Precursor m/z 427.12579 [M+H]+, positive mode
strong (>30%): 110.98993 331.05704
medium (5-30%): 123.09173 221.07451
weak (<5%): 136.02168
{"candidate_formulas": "C21H22N4O2S2 (+0.2 ppm), C16H27Cl2F3O5 (-0.6 ppm), C13H23F4N2O7P (+1.4 ppm), C11H25Cl2FN6O6 (-2.7 ppm), C18H20F6N2OS (-3.6 ppm); 128 CHNOPSFCl formulas within 5 ppm", "formula": "C21H22N4O2S2", "fragments": "331.05704 C16H15N2O2S2+, 221.07451 C11H13N2OS+, 123.09173 C7H11N2+, 110.98993 C5H3OS+", "smiles": "CCOc1cccc2sc(N(CCn3nc(C)cc3C)C(=O)c3cccs3)nc12", "instrument": "Orbitrap ID-X", "collision_energy": "NCE 30%"}
